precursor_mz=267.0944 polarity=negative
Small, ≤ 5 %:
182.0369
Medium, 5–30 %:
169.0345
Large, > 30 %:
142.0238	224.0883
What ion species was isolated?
[M-H]-
Candidate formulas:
C13H14F2N2O2 (-2.5 ppm), C19H12N2 (+6.1 ppm), C10H15F3N2O3 (-6.7 ppm), C9H10F2N8 (+7.6 ppm), C11H19F2O3P (-8.6 ppm); 24 CHNOPSFCl formulas within 10 ppm
Elemental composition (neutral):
C13H14F2N2O2
Fragment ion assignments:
224.0883 C12H12F2NO-; 169.0345 C8H5F2NO-; 142.0238 C7H4F2O-
Which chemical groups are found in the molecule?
urea; benzene ring; aryl fluoride
Give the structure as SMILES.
O=C(NCC(=C)C)NC1COc2cc(F)cc(F)c21
MS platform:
Bruker timsTOF Pro 2
Collision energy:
20/40/60 eV combined
CCS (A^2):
156.7
